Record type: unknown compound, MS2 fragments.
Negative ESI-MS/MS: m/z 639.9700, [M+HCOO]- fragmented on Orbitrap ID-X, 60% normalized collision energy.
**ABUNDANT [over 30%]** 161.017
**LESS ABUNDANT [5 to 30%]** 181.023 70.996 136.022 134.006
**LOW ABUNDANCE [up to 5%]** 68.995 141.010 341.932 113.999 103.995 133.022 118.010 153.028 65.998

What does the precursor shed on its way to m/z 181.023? C16H11Cl3F3NO3S
Composition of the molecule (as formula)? C20H14Cl3F6N3O3S
Calculate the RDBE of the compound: 11
Output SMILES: Cc1cc(C2=NOC(c3cc(Cl)c(Cl)c(Cl)c3)(C(F)(F)F)C2)sc1C(=O)NCC(=O)NCC(F)(F)F
Identity: Lotilaner
